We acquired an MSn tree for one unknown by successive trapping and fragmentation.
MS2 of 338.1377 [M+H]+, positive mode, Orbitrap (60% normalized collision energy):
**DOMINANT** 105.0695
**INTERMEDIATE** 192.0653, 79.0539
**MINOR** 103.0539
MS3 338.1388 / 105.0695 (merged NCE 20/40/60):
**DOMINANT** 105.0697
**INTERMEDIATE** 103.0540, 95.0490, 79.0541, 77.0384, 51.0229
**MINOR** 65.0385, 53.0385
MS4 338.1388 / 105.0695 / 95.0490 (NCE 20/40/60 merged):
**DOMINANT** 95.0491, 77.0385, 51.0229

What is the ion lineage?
C20H20NO4+, minus C12H11NO4 gives C8H9+
Q: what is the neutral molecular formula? C20H19NO4. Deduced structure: COC(=O)c1cc(OCc2ccccc2C)c2cc(OC)ccc2n1.
